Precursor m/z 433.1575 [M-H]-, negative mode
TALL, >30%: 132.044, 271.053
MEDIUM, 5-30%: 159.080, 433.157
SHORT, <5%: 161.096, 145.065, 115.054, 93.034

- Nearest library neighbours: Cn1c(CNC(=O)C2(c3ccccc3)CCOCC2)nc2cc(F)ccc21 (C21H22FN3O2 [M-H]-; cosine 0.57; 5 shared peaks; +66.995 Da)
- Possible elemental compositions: C16H32ClFN2O6S (-1.4 ppm), C17H33ClFO7P (+2.6 ppm), C20H24ClFN6O2 (+3.3 ppm), C25H26N2O3S (-3.8 ppm); 100 CHNOPSFCl formulas within 5 ppm
- Based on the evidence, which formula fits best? C25H26N2O3S
- Identify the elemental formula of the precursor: C25H25N2O3S-
- Give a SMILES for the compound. O=C(Cc1ccc(NC(=O)C2(c3ccccc3)CCOCC2)cc1)NCc1cccs1
- Which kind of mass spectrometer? Orbitrap ID-X
- CE: 30% (normalized)
